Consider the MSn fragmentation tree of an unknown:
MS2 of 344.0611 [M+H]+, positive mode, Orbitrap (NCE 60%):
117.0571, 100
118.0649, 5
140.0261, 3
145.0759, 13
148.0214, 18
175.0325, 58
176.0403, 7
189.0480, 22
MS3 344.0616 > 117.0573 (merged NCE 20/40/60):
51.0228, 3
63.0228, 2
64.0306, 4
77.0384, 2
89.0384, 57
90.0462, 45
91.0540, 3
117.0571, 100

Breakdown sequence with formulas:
C17H15ClN3OS+ -(C9H8ClN2OS)-> C8H7N+
Question: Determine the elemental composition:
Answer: C17H14ClN3OS
Question: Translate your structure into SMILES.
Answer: O=C(CSc1ncc(-c2ccccc2)[nH]1)Nc1cccc(Cl)c1
